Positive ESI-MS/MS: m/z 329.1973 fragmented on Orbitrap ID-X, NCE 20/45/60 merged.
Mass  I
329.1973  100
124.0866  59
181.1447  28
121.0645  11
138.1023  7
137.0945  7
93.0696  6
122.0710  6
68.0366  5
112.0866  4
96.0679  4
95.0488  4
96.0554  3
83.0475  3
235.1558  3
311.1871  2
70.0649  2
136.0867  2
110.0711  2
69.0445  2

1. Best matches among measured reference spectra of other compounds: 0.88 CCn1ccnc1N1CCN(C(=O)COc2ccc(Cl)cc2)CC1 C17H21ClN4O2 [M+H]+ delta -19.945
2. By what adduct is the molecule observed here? [M+H]+
3. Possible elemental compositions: C18H24N4O2 (+0.3 ppm), C13H27F3N4S (-2.5 ppm), C17H28O6 (+4.4 ppm); 16 CHNOPSFCl formulas within 5 ppm
4. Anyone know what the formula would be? C18H24N4O2
5. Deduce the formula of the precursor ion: C18H25N4O2+
6. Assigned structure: CCn1ccnc1N1CCN(C(=O)C(C)Oc2ccccc2)CC1
